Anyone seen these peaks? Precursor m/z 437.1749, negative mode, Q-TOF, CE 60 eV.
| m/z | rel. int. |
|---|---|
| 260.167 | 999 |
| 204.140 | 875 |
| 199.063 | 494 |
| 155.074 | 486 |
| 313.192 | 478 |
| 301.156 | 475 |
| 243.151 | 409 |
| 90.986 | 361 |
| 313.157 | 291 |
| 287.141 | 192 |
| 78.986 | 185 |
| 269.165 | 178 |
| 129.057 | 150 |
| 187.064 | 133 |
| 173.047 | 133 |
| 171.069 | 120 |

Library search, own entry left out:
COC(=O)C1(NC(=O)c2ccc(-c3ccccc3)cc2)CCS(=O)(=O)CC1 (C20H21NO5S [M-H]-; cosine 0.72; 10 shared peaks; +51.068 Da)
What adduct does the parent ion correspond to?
[M-H]-
Neutral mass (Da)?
438.1825
Elemental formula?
C21H30N2O6S
Which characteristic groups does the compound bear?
ester; amide; sulfone; methoxy; tertiary amine; benzene ring; morpholine
Putative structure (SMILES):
COC(=O)C1(NC(=O)c2ccc(CN3CC(C)OC(C)C3)cc2)CCS(=O)(=O)CC1
